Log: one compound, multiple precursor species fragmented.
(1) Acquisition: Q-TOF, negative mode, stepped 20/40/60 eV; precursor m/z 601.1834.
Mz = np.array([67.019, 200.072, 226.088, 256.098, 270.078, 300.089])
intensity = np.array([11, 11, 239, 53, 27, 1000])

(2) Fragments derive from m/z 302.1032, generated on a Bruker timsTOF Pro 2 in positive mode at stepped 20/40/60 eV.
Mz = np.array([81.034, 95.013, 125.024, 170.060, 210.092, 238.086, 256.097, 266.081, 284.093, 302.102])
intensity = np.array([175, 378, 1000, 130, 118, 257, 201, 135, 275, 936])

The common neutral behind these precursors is 301.0953 from 601.1834 as [2M-H]-; 301.0959 from 302.1032 as [M+H]+.
Question: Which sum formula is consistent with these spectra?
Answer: C16H15NO5
Question: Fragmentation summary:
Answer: from the [2M-H]- precursor, 300.089 C16H14NO5-; 256.098 C15H14NO3-; 226.088 C14H12NO2-
Question: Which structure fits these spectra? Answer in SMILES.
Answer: O=C(Nc1ccc(C2CC2C(=O)O)cc1)c1coc(CO)c1
